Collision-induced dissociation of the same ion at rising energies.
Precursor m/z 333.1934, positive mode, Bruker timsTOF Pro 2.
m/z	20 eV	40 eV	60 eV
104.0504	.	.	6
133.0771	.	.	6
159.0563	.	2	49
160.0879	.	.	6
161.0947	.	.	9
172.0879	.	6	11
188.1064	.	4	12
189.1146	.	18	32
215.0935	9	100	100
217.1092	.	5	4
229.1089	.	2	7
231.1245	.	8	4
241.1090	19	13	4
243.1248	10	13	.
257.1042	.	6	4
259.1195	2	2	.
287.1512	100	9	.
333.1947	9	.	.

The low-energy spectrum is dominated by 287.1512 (C15H19N4O2+), the high-energy spectrum by 215.0935 (C11H11N4O+).
Note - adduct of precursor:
[M+H]+
Composition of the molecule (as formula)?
C17H24N4O3
Structural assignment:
CCOC(CC(=O)Nc1cccc(-c2nnc(C)n2C)c1)OCC
